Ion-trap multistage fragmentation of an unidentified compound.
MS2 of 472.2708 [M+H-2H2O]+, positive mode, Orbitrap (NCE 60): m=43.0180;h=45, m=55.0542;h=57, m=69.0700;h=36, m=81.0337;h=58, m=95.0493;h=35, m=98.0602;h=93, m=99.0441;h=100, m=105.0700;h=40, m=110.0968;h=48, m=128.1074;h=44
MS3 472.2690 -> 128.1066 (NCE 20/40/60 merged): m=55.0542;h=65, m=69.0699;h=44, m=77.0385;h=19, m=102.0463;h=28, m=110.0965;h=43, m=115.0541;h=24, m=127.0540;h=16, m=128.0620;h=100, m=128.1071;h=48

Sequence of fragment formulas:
C27H38NO6+ -(C20H24O5)-> C7H14NO+
Provide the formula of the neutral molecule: C27H41NO8
Biosynthetic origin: Fatty acids / Fatty amides
Structural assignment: CC(=O)OC(C)C=CC(=O)NC1CC(C)C(CC=C(C)C=CC2OC(C)(O)CC3(CO3)C2O)OC1C
